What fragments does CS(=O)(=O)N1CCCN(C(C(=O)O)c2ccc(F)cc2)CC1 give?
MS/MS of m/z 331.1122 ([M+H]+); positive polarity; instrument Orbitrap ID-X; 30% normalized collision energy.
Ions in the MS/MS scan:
97.0446 / 2 C6H6F+
98.0837 / 3 C5H10N2+
101.1071 / 4 C5H13N2+
125.0395 / 21 C7H6FO+
153.0343 / 69 C8H6FO2+
179.0847 / 100 C6H15N2O2S+
285.1065 / 14 C13H18FN2O2S+
331.1116 / 3 C14H20FN2O4S+
